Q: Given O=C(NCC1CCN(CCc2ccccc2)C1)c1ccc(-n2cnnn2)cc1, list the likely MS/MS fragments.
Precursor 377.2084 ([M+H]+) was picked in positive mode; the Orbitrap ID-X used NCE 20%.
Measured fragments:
strong (>30%): 145.0397 205.1701 349.2022
medium (5-30%): 105.0699 131.0605 134.0965 158.0713 174.1279 186.1279 188.1435 331.1920
weak (<5%): 257.1398
